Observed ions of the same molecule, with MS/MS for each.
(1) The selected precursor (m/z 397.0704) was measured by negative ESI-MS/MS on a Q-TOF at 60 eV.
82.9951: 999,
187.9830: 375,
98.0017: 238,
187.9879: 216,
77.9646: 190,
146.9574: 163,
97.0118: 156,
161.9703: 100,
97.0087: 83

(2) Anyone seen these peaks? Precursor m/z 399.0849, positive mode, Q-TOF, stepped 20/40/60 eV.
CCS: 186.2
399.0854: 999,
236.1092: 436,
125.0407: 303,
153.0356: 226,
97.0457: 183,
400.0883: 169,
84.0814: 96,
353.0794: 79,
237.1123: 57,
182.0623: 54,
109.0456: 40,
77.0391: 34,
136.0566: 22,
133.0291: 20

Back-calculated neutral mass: 398.0777 from 397.0704 as [M-H]-, 398.0776 from 399.0849 as [M+H]+.
1. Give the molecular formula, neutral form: C17H19FN2O4S2
2. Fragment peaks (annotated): from the [M+H]+ precursor, 236.1092 C13H15FNO2+; 153.0356 C8H6FO2+; 125.0407 C7H6FO+; 97.0457 C6H6F+; 84.0814 C5H10N+
3. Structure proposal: O=C(O)C(c1ccccc1F)N1CCC(NS(=O)(=O)c2cccs2)CC1
